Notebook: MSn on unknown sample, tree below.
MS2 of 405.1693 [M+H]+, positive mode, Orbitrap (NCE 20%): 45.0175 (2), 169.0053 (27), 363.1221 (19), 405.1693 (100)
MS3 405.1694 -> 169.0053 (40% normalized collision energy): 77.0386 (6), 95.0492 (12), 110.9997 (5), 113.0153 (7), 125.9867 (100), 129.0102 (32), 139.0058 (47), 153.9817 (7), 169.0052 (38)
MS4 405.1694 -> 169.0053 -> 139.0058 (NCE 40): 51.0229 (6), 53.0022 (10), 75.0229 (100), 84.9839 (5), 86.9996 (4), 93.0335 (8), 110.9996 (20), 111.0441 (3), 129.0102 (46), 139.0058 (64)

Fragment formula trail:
C20H26ClN4O3+ -(C12H20N4O)-> C8H6ClO2+
1. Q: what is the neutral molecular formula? C20H25ClN4O3
2. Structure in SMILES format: CCCOc1cc(N2CCN(C(=O)c3cc(Cl)ccc3OC)CC2)nc(C)n1
